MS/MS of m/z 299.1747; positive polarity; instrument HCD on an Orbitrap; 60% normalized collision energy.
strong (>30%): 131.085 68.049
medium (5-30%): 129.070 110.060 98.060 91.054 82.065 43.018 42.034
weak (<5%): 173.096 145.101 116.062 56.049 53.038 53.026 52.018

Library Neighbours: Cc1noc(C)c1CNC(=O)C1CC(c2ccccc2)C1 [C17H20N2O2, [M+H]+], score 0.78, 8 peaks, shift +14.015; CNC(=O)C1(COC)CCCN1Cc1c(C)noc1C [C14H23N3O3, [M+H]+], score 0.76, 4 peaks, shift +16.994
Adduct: [M+H]+
Formula: C18H22N2O2
Diagnostic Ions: 91.054 = benzyl/tropylium
Rdbe: 9
Groups: amide, benzene ring
Smiles: Cc1noc(C)c1CNC(=O)CC1CCCc2ccccc21
